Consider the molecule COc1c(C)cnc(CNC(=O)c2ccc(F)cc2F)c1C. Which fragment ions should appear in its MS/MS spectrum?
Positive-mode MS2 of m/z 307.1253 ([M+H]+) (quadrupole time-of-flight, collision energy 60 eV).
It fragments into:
77.0384 89.2% = C6H5+; 79.0537 4.6%; 91.0541 37.6% = C7H7+; 93.0699 41.8%; 94.0414 5.8%; 113.0200 100.0% = C6H3F2+; 120.0808 19.6% = C8H10N+; 141.0150 97.2% = C7H3F2O+
